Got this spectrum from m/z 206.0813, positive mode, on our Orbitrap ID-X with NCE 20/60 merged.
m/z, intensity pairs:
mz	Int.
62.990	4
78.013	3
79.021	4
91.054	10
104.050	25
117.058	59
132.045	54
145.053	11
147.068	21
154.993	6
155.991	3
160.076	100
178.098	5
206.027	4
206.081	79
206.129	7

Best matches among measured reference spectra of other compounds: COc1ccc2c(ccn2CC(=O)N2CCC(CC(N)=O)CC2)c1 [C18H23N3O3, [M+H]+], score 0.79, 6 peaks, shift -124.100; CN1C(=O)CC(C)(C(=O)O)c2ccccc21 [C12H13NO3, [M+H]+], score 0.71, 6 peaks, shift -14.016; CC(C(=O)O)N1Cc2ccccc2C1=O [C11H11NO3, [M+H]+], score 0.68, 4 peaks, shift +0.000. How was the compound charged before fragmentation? [M+H]+. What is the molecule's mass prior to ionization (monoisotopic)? 205.0739. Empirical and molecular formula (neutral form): C11H11NO3. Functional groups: carboxylic acid; methoxy; benzene ring; indole. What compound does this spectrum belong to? (5-methoxy-1H-indol-1-yl)acetic acid. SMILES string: COc1ccc2c(ccn2CC(=O)O)c1.
